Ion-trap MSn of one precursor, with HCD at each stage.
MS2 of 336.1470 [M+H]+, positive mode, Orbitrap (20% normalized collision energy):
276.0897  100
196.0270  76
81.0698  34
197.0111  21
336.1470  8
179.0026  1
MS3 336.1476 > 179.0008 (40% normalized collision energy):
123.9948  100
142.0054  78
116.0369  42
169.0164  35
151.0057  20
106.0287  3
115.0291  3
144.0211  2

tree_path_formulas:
C17H23ClN3O2+ -(C9H19NO)-> C8H4ClN2O+
What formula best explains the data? C17H22ClN3O2. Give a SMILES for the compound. CC(C)OC1CCC(NC(=O)c2ncc3cc(Cl)ccn23)CC1.
